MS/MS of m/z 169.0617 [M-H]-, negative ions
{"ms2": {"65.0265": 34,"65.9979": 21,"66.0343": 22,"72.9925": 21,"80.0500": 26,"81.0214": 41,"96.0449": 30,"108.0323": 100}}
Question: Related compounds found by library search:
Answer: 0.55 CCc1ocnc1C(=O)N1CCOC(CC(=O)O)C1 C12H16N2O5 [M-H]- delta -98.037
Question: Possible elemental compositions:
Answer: C5H12F2N2S (+0.3 ppm), C7H10N2O3 (-1.0 ppm)
Question: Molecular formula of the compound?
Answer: C7H10N2O3
Question: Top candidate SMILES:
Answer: Cn1cc(CC(O)C(=O)O)cn1
Question: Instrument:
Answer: Orbitrap ID-X
Question: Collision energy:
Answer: NCE 60
